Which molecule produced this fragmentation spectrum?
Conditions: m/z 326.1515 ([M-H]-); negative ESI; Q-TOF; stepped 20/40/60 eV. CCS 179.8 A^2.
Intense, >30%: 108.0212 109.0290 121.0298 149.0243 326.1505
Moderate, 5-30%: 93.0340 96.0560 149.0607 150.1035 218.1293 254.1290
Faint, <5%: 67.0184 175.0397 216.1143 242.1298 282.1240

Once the [M-H]- adduct is accounted for, M = 326.1515 + 1.0073 = 327.1588 Da.
Candidate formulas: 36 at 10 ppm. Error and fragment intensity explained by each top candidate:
C11H21N9OS -0.6 ppm, 100%
C18H21N3O3 +1.5 ppm, 100%
C12H22N7O2P +4.6 ppm, 100%
Tie-break: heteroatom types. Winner C18H21N3O3 (+1.5 ppm, RDBE 10); runner-up C11H21N9OS needs more element kinds.
Major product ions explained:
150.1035 C8H12N3-, loss of C10H8O3
149.0243 C8H5O3-, loss of C10H15N3
121.0298 C7H5O2-, loss of C11H15N3O
109.0290 C6H5O2-, loss of C12H15N3O
93.0340 C6H5O-, loss of C12H15N3O2
Hence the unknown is Cc1cnn(CC2CC2)c1NC(=O)C1Oc2ccccc2OC1C, corresponding to C18H21N3O3.
Without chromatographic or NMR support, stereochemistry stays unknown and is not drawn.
